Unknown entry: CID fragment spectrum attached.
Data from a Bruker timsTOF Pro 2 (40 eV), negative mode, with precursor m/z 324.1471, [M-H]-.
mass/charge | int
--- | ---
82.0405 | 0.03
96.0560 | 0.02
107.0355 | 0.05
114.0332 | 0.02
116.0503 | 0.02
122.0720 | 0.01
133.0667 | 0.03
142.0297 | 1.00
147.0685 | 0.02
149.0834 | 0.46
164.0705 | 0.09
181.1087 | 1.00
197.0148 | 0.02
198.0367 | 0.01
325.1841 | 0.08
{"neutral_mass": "325.1539", "precursor_ion": "C17H18N5O2-", "fragments": "181.1087 C8H13N4O-; 149.0834 C7H9N4-; 142.0297 C9H4NO-; 107.0355 C4H3N4-; 82.0405 C3H4N3-", "formula": "C17H19N5O2", "rdbe": "11", "groups": "amide, methoxy, nitrile, benzene ring, pyrrolidine", "smiles": "COC1CC(c2nc(C)n[nH]2)N(C(=O)Cc2ccc(C#N)cc2)C1", "name": "4-{2-[(2S,4R)-4-methoxy-2-(3-methyl-1H-1,2,4-triazol-5-yl)pyrrolidin-1-yl]-2-oxoethyl}benzonitrile"}
